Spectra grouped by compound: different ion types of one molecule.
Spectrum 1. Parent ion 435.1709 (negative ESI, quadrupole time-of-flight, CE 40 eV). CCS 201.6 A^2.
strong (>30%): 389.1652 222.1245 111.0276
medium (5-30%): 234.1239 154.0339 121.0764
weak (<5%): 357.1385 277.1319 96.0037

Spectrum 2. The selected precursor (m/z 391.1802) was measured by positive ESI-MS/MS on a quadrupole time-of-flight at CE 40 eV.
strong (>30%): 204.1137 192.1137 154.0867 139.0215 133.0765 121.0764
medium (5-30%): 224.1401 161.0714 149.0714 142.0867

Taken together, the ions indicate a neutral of 390.1727 from 435.1709 as [M+HCOO]-; 390.1729 from 391.1802 as [M+H]+.
Formula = C19H26N4O3S
Fragments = from the [M+H]+ precursor, 204.1137 C11H14N3O+; 192.1137 C10H14N3O+; 154.0867 C8H12NO2+; 139.0215 C7H7OS+; 133.0765 C8H9N2+
Smiles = COCCN1C(=O)CC(CNC(=O)c2csc(C)c2C)C1c1cnn(C)c1
